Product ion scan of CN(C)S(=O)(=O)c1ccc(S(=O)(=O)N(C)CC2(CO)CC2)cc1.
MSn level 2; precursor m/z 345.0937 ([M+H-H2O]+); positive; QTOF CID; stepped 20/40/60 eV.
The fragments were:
++, 5-30%: m/z 67.054,74.015,75.023,77.038,82.065,96.081,97.089,105.057,108.081,120.081,136.076,212.050,279.046
+++, >30%: m/z 68.049,184.043,248.005,345.094
